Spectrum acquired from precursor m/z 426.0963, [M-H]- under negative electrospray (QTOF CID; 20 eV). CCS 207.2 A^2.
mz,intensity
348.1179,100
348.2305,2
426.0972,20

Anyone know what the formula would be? C21H21N3O3S2
Interpreted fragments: 348.1179 C20H18N3OS-
Connectivity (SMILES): CN(c1ccccc1C(=O)Nc1nc(-c2ccc3c(c2)CCC3)cs1)S(C)(=O)=O
